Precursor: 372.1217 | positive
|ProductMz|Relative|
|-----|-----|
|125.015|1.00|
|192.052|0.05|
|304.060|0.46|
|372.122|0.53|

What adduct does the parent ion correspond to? [M+H]+
Give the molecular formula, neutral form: C18H18ClN5O2
Which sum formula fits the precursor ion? C18H19ClN5O2+
Which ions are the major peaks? 304.060 C13H11ClN5O2+; 192.052 C7H6N5O2+; 125.015 C7H6Cl+
Which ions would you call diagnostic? 125.015 = chlorobenzyl
RDB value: 12
Structure, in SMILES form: O=c1[nH]c2nc(NCc3ccccc3Cl)ncc2c(=O)n1C1CCCC1
Instrument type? Orbitrap ID-X
Energy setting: merged NCE 20/30/60
